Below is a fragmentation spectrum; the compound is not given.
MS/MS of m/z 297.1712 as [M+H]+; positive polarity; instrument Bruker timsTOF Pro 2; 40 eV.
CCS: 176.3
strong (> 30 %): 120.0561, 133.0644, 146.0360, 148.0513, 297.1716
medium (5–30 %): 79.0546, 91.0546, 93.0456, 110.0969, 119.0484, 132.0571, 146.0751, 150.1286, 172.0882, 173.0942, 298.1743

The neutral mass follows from [M+H]+ as 297.1712 - 1.0073 = 296.1639 Da.
Tolerance 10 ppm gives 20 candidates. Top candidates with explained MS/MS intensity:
C9H22ClFN8 -0.3 ppm, 44%
C17H20N4O +0.7 ppm, 92%
C14H21FN4O2 -3.1 ppm, 75%
C10H17FN10 +5.9 ppm, 65%
Most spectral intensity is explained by C17H20N4O; it sits at +0.7 ppm with RDBE 10.
Taking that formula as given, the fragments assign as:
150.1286 C10H16N+, loss of C7H5N3O
148.0513 C7H6N3O+, loss of C10H15N
146.0360 C7H4N3O+, loss of C10H17N
133.0644 C9H9O+, loss of C8H12N4
120.0561 C6H6N3+, loss of C11H15NO
Candidate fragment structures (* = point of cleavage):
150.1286 *N1CC(C2CC2)CC1C1CC1
148.0513 *C(=O)c1cnc2cccnn12
146.0360 *C(=O)c1cnc2cccnn12
120.0561 *c1cnc2cccnn12
ID: n12ncccc1ncc2C(=O)N1CC(C2CC2)CC1C1CC1  FORMULA: C17H20N4O
